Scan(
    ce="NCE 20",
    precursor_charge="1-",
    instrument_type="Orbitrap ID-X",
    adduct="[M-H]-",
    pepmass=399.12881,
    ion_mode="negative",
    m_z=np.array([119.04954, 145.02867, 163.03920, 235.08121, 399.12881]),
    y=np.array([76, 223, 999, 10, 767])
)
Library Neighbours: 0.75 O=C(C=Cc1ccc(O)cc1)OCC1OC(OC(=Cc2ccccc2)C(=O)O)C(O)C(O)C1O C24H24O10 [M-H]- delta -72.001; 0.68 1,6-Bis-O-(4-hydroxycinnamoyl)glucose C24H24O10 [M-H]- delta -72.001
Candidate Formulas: C23H26ClO2P (+0.5 ppm), C20H21FN4O2S (-2.1 ppm), C18H24O10 (-2.2 ppm), C13H26FN4O5PS (+3.8 ppm); 79 CHNOPSFCl formulas within 5 ppm
Formula: C18H24O10
Smiles: O=C(C=Cc1ccc(O)cc1)OCC(O)COC1OC(CO)C(O)C(O)C1O
Name: Regaloside A
Main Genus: Lilium
